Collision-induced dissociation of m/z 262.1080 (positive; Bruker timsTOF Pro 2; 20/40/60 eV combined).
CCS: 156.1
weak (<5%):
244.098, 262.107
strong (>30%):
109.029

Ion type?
[M+H]+
Neutral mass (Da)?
261.1001
Possible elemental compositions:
C14H15NO4 (+2.4 ppm), C12H17F2NOS (+3.2 ppm), C7H12FN7O3 (+8.3 ppm); 18 CHNOPSFCl formulas within 10 ppm
MolecularFormula:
C14H15NO4
What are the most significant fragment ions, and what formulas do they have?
109.029 C6H5O2+
Substructures:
amide; methoxy; benzene ring; furan
Annotation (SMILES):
COc1ccc(OC)c(NC(=O)c2ccc(C)o2)c1
